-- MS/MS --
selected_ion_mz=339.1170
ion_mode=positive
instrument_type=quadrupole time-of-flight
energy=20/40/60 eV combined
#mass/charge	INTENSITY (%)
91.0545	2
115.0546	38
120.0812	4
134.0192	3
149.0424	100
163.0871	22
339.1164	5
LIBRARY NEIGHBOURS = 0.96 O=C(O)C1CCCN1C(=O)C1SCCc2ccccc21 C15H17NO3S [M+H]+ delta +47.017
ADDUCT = [M+H]+
FORMULA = C19H18N2O2S
FRAGMENTS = 163.0871 C9H11N2O+, 149.0424 C9H9S+, 134.0192 C8H6S+, 120.0812 C8H10N+, 115.0546 C9H7+
DIAGNOSTIC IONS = 91.0545 = benzyl/tropylium
SMILES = O=C1NCCc2ccc(NC(=O)C3SCCc4ccccc43)cc21
NAME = N-(1-oxo-1,2,3,4-tetrahydroisoquinolin-7-yl)-3,4-dihydro-1H-2-benzothiopyran-1-carboxamide
